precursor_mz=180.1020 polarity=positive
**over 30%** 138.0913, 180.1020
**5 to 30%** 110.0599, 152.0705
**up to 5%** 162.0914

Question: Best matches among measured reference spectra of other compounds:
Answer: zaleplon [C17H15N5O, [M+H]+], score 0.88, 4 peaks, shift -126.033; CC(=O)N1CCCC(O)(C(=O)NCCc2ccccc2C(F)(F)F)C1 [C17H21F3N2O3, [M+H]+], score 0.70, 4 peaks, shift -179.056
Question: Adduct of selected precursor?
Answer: [M+H]+
Question: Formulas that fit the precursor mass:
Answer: C10H13NO2 (+0.5 ppm)
Question: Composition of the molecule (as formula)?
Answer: C10H13NO2
Question: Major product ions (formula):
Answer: 152.0705 C8H10NO2+, 138.0913 C8H12NO+, 110.0599 C6H8NO+
Question: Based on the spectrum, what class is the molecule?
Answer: Anilides
Question: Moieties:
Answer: amide; benzene ring
Question: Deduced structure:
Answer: CCOc1ccc(NC(C)=O)cc1
Question: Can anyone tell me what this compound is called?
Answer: phenacetin
Question: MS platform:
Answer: Orbitrap ID-X
Question: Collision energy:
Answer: 20% (normalized)
